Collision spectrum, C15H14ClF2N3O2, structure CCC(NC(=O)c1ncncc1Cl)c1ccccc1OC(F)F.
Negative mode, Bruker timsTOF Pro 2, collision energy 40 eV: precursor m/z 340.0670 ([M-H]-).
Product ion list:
strong (>30%): 112.9906 155.9971 133.0651 158.0612 93.0356
medium (5-30%): 197.0259 225.0529 148.0747
weak (<5%): 122.0345 243.0193 176.0696
Ion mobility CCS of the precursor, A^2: 171.1
